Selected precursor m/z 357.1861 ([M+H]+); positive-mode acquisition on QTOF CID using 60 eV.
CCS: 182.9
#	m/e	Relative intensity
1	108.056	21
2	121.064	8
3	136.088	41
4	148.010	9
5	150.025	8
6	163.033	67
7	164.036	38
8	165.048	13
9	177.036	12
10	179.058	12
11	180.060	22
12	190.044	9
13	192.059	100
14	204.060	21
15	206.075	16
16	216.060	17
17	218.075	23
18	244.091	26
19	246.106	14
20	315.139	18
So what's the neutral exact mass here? 356.1783
Q: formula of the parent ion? C18H25N6S+
Which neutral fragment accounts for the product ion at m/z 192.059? C9H15N3
Based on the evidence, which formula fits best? C18H24N6S
Rings/DBs: 10
Substructures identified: aniline nitrogen; piperidine; thiophene; pyrimidine
Structural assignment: CCc1cc2c(N3CCC(c4nncn4C(C)C)CC3)ncnc2s1
Common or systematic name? 1-{6-ethylthieno[2,3-d]pyrimidin-4-yl}-4-[4-(propan-2-yl)-4H-1,2,4-triazol-3-yl]piperidine
